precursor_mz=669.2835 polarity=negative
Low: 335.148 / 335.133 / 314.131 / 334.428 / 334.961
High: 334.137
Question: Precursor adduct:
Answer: [2M-H]-
Question: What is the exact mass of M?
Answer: 335.1445
Question: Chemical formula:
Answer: C17H19F2N3O2
Question: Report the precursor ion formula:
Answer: C34H37F4N6O4-
Question: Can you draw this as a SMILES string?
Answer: Cc1ccc(-n2[nH]c(C(=O)NC3(C(F)F)CCCC3)cc2=O)cc1
Question: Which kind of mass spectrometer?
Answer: Bruker timsTOF Pro 2
Question: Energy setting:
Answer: 20/40/60 eV combined
Question: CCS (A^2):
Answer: 257.2
